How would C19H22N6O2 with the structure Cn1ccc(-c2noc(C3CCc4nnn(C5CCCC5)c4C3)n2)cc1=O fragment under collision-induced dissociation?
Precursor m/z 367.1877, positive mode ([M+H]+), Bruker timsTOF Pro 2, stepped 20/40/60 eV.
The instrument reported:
{"mz_values": [77.040,80.050,94.066,108.045,122.065,135.056,150.067,151.052,271.120,299.126,367.188], "intensity_values": [4,3,19,2,4,15,34,57,83,73,100], "ann": ["","C5H6N+","","C6H6NO+","","","C7H8N3O+","","","C14H15N6O2+","C19H23N6O2+"]}
